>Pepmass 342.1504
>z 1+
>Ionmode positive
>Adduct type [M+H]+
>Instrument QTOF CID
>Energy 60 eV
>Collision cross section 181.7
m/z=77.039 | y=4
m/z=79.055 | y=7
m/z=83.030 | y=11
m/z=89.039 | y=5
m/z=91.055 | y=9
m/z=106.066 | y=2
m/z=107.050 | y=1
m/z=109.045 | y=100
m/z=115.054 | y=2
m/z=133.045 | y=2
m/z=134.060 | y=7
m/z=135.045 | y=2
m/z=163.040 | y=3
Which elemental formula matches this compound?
C20H20FNO3
Functional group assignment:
carboxylic acid, amide, benzene ring, aryl fluoride
Can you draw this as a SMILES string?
c1cc(F)ccc1C1(CNC(=O)c2cccc(CC(=O)O)c2)CCC1
